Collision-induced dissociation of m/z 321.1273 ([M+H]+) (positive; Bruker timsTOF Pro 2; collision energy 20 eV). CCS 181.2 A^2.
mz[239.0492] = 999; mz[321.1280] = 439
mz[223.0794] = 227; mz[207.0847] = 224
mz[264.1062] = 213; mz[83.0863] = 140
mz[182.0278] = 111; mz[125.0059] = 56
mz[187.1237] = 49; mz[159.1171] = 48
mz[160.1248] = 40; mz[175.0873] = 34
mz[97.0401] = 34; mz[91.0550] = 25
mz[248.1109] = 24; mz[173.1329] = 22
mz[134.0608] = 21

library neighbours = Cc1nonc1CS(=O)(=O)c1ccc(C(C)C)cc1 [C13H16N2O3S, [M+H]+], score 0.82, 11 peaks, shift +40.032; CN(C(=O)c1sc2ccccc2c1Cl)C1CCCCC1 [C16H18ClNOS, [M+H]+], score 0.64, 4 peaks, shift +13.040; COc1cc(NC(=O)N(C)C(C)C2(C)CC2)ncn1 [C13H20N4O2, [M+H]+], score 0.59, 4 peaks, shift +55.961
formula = C16H20N2O3S
precursor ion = C16H21N2O3S+
rdbe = 8
smiles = Cc1nonc1CS(=O)(=O)c1ccc(C2CCCCC2)cc1
